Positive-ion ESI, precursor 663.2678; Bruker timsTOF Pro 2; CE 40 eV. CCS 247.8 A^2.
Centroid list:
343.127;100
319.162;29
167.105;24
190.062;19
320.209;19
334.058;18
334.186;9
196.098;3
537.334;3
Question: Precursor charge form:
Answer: [2M+Na]+
Question: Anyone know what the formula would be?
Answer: C17H16N6O
Question: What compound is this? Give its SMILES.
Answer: n1(C)nnnc1C(C)Nc1ccc(Oc2ccc(C#N)cc2)cc1
